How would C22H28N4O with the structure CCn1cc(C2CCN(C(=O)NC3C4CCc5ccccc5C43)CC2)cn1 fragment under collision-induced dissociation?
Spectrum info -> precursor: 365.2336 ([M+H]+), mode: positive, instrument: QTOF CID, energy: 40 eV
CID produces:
• 178.098 → 1.000 = C9H12N3O+
• 163.124 → 0.574 = C10H15N2+
• 206.130 → 0.559 = C11H16N3O+
• 109.076 → 0.412 = C6H9N2+
• 143.086 → 0.366 = C11H11+
• 149.108 → 0.197 = C9H13N2+
• 135.092 → 0.137 = C8H11N2+
• 161.108 → 0.128 = C10H13N2+
• 121.077 → 0.104 = C7H9N2+
• 128.062 → 0.103 = C10H8+
• 180.150 → 0.056 = C10H18N3+
• 97.077 → 0.051 = C5H9N2+
• 177.103 → 0.051 = C10H13N2O+
• 108.081 → 0.049 = C7H10N+
• 84.081 → 0.042 = C5H10N+
• 178.135 → 0.036 = C10H16N3+
• 110.061 → 0.034 = C6H8NO+
• 123.092 → 0.031 = C7H11N2+
• 81.045 → 0.029 = C4H5N2+
